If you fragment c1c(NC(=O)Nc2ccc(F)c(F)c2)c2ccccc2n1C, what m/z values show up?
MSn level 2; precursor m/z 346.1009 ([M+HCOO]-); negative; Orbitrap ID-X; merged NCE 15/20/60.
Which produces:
44.9979 5
128.0315 100
300.0952 60
